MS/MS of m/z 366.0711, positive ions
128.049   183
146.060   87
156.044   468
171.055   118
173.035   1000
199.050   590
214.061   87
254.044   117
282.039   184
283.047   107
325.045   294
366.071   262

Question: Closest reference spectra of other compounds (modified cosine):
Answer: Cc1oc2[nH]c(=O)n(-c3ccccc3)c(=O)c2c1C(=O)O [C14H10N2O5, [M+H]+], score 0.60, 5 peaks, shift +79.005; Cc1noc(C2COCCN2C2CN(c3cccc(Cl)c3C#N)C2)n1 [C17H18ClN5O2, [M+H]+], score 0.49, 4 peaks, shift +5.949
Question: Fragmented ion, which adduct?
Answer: [M+H]+
Question: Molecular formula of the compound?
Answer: C19H12FN3O2S
Question: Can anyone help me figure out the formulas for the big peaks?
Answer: 325.045 C17H10FN2O2S+, 214.061 C11H8N3O2+, 199.050 C11H7N2O2+, 173.035 C9H5N2O2+, 171.055 C10H7N2O+
Question: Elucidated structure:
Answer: CC1=NN=C(c2cc3c(F)cccc3s2)c2cc3oc(=O)[nH]c3cc2C1
Question: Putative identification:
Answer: Afizagabar
Question: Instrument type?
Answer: Orbitrap ID-X
Question: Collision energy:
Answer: NCE 45%
